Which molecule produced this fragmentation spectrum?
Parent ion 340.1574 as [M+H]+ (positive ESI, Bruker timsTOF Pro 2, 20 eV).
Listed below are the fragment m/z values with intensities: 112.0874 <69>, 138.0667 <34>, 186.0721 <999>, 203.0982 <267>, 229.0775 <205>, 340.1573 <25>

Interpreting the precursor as [M+H]+ gives M = 340.1574 - 1.0073, i.e. 339.1501 Da.
formula_candidates=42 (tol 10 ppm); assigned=C18H18FN5O; error=+1.7 ppm; rdbe=12
Major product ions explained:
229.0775 C13H10FN2O+, loss of C5H9N3
203.0982 C12H12FN2+, loss of C6H7N3O
186.0721 C12H9FN+, loss of C6H10N4O
138.0667 C6H8N3O+, loss of C12H11FN2
112.0874 C5H10N3+, loss of C13H9FN2O
Fragments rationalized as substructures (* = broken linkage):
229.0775 *C(=O)NC(c1cccc(F)c1)c1ccccn1
203.0982 *NC(c1cccc(F)c1)c1ccccn1
186.0721 *C(c1cccc(F)c1)c1ccccn1
138.0667 *C(=O)Nc1cn(C)nc1C
Correct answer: Cc1nn(C)cc1NC(=O)NC(c1cccc(F)c1)c1ccccn1 with formula C18H18FN5O
Chiral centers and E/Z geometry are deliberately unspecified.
